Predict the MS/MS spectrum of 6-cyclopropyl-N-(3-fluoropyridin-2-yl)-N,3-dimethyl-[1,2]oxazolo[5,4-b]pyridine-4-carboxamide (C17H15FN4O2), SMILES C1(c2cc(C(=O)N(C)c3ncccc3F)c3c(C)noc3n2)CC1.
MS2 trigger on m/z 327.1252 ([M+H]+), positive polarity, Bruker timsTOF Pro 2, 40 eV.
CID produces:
│ mz │ I(rel) % │
│ 118.0659 │ 60 │
│ 132.0451 │ 61 │
│ 146.0611 │ 55 │
│ 173.0716 │ 50 │
│ 187.0870 │ 47 │
│ 201.0692 │ 97 │
│ 203.0824 │ 62 │
│ 216.0796 │ 48 │
│ 230.0898 │ 57 │
│ 256.0891 │ 100 │
│ 272.1206 │ 93 │
│ 283.0997 │ 59 │
